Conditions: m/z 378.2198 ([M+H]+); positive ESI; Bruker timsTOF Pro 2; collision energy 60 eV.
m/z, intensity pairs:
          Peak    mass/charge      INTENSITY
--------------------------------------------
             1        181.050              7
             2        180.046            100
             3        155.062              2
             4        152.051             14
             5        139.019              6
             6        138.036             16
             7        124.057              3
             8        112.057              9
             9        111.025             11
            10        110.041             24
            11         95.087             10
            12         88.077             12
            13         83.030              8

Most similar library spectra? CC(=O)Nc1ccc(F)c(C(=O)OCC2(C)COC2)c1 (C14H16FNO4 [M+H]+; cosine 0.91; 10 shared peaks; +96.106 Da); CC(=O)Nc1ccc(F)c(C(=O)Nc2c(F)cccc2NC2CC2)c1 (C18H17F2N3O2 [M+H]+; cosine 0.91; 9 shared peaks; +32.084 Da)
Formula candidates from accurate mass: C13H28FN9OS (+1.0 ppm), C20H28FN3O3 (+2.8 ppm), C28H27N (-4.8 ppm), C23H27N3O2 (+5.8 ppm); 44 CHNOPSFCl formulas within 10 ppm
Which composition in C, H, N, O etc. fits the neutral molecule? C20H28FN3O3
Major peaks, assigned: 180.046 C9H7FNO2+; 152.051 C8H7FNO+; 138.036 C7H5FNO+; 112.057 C6H7FN+; 110.041 C6H5FN+; 95.087 C7H11+; 88.077 C4H10NO+
Annotated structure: CC(=O)Nc1ccc(F)c(C(=O)NCC2(N3CCOCC3)CCCCC2)c1
What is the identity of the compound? 5-acetamido-2-fluoro-N-{[1-(morpholin-4-yl)cyclohexyl]methyl}benzamide
